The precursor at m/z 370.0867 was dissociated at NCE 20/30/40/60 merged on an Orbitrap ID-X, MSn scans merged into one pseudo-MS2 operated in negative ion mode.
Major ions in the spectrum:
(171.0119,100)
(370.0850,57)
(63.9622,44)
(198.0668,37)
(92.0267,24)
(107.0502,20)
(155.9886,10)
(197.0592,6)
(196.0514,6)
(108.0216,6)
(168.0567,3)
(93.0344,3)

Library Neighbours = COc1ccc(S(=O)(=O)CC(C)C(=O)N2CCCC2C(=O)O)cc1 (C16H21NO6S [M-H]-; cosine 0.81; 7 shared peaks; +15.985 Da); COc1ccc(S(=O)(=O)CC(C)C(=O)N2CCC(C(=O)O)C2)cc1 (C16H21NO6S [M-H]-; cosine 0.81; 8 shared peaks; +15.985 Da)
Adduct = [M-H]-
Formula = C18H17N3O4S
Precursor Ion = C18H16N3O4S-
Rdbe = 12
Smiles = COc1ccc(S(=O)(=O)Nc2cccnc2Nc2ccc(O)cc2)cc1
